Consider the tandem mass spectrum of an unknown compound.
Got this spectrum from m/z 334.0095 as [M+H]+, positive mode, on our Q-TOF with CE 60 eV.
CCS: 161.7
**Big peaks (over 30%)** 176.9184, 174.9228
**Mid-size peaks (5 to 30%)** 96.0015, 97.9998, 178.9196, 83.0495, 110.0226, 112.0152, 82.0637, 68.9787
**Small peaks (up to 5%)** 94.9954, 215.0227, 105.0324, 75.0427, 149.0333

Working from [M+H]+: M = 334.0095 - 1.0073 = 333.0022 Da.
The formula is C12H16BrNO3S (-3.6 ppm, RDBE 5).
Observed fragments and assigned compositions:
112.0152 C5H4O3+, loss of C7H13BrNS
110.0226 C5H4NO2+, loss of C7H13BrOS
96.0015 C5H4S+, loss of C7H13BrNO3
94.9954 C5H3S+, loss of C7H14BrNO3
83.0495 C5H7O+, loss of C7H10BrNO2S
82.0637 C5H8N+, loss of C7H9BrO3S
75.0427 C3H7O2+, loss of C9H10BrNOS
Answer: 3-[3-(4-bromothiophen-2-yl)propanamido]-2-methylbutanoic acid; C12H16BrNO3S; CC(NC(=O)CCc1cc(Br)cs1)C(C)C(=O)O
